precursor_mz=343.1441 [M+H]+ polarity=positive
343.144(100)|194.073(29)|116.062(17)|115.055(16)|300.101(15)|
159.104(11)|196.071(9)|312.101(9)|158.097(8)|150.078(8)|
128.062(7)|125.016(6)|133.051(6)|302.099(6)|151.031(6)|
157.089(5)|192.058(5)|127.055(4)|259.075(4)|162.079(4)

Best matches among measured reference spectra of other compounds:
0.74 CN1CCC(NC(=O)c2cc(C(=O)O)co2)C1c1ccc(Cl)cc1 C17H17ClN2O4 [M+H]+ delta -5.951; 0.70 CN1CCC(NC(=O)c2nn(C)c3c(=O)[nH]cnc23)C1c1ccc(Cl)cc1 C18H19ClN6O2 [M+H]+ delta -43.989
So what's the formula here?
C17H19ClN6
Signature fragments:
125.016 = chlorobenzyl
Which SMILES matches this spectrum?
CN1CCC(Nc2ncnc3c2cnn3C)C1c1ccc(Cl)cc1
Instrument:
Bruker timsTOF Pro 2
Which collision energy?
stepped 20/40/60 eV
Collision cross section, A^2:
182.4
